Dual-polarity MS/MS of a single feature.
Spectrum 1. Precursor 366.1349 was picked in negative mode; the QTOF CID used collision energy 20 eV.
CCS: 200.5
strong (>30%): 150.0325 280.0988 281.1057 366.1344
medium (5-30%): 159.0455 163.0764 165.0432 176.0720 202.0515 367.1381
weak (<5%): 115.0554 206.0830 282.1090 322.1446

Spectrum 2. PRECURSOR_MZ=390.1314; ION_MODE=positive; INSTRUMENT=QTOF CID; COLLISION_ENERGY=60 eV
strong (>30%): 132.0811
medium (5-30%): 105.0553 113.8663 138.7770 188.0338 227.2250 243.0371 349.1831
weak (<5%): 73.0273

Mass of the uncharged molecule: 367.1422 from 366.1349 as [M-H]-, 367.1422 from 390.1314 as [M+Na]+.
Q: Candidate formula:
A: C21H21NO5
Q: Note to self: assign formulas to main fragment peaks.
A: from the [M-H]- precursor, 281.1057 C17H15NO3-, 280.0988 C17H14NO3-, 165.0432 C8H7NO3-, 159.0455 C10H7O2-, 150.0325 C8H6O3-
Q: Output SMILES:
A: C=CCOc1ccc(C(=O)NC2(C(=O)O)Cc3ccccc3C2)cc1OC
